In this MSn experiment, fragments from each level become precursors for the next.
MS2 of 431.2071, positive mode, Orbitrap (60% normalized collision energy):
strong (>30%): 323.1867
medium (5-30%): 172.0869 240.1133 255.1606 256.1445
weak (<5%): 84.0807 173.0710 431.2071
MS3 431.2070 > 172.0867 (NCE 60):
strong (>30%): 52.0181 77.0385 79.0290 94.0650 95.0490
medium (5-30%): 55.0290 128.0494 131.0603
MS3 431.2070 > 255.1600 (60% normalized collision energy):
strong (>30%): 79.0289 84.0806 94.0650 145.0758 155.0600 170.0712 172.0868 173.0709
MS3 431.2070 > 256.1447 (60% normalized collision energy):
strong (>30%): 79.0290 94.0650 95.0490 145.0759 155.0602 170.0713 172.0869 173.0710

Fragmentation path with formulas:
C25H27N4O3+ -(C15H17NO3)-> C10H10N3+
C25H27N4O3+ -(C10H8O3)-> C15H19N4+
adduct: [M+H]+
formula: C25H26N4O3
smiles: CC1Oc2ccccc2OC1C(=O)Nc1ccc(-c2ccc(N3CCCCC3)nn2)cc1
